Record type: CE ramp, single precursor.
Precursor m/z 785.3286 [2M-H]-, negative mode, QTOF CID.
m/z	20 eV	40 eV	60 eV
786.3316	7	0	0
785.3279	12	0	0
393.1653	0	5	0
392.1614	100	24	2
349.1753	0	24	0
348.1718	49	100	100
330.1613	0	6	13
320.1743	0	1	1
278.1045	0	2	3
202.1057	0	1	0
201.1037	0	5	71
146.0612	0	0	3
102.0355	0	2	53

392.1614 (C22H22N3O4-) is most intense at low collision energy but is overtaken by 348.1718 (C21H22N3O2-) at high collision energy.
1. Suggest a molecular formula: C22H23N3O4
2. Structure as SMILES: CC(C)Cn1nc(C(=O)Nc2cccc(C(C)C(=O)O)c2)c2ccccc2c1=O
